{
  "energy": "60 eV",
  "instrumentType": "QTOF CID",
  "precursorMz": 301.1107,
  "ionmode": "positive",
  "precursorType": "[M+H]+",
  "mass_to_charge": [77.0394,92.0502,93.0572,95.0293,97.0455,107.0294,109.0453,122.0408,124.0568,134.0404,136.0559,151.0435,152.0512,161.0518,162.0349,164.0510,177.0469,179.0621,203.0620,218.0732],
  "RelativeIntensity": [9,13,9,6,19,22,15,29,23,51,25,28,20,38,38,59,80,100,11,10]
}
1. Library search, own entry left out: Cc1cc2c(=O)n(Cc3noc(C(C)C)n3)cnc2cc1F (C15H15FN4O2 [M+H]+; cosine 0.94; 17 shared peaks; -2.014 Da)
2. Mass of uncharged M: 300.1023
3. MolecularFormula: C15H13FN4O2
4. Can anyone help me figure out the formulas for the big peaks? 179.0621 C9H8FN2O+; 177.0469 C9H6FN2O+; 162.0349 C9H5FNO+; 161.0518 C9H6FN2+; 109.0453 C7H6F+
5. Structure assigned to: 3-[(5-cyclopropyl-1,2,4-oxadiazol-3-yl)methyl]-7-fluoro-6-methyl-3,4-dihydroquinazolin-4-one
6. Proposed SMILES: Cc1cc2c(=O)n(Cc3noc(C4CC4)n3)cnc2cc1F
